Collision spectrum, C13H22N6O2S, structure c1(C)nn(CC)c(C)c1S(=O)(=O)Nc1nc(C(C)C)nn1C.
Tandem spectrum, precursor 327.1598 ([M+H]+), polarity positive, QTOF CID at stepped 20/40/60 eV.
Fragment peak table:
97.077(12);124.100(10);125.108(61);139.098(21);140.106(10);187.054(20);203.060(11);327.160(100)
